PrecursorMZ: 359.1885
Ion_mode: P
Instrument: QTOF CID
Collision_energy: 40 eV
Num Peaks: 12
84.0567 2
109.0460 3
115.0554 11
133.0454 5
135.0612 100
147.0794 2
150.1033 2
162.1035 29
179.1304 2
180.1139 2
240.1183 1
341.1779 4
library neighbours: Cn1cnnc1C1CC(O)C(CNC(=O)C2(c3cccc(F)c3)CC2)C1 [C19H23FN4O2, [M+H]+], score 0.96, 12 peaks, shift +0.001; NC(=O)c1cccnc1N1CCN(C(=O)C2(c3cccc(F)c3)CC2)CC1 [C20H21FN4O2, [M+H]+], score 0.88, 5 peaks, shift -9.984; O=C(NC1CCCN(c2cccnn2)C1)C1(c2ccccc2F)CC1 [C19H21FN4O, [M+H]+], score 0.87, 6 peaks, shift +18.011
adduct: [M+H]+
neutral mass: 358.1805
candidate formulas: C19H23FN4O2 (+2.0 ppm), C14H23F5N4O (+5.6 ppm), C14H26N6O3S (+7.0 ppm), C9H27FN10S2 (-9.3 ppm); 61 CHNOPSFCl formulas within 10 ppm
formula: C19H23FN4O2
fragments: 341.1779 C19H22FN4O+, 135.0612 C9H8F+, 133.0454 C9H6F+, 109.0460 C7H6F+
rdbe: 10
groups: amide, alcohol, benzene ring, aryl fluoride
smiles: Cn1cnnc1C1CC(O)C(CNC(=O)C2(c3ccc(F)cc3)CC2)C1
